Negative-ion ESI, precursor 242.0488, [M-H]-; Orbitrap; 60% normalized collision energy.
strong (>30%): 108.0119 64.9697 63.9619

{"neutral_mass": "243.0565", "formula": "C10H13NO4S", "smiles": "Cc1ccc(S(=O)(=O)N(C)C)cc1C(=O)O"}
